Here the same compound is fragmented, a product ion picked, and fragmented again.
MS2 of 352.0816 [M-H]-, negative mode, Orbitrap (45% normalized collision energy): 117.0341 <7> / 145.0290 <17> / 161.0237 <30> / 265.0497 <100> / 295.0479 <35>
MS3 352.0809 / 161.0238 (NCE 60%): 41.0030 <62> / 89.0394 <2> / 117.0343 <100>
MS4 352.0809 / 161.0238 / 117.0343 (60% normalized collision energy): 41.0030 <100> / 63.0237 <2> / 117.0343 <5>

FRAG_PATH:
C19H14NO6-, minus C10H9NO3 gives C9H5O3-, minus CO2 gives C8H5O-
1. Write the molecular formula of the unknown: C19H15NO6
2. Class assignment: Hydroxycoumarins
3. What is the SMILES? O=[N+]([O-])c1ccc(C(CC(C)=O)c2c(O)c3ccccc3oc2=O)cc1
4. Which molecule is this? Acenocoumarol
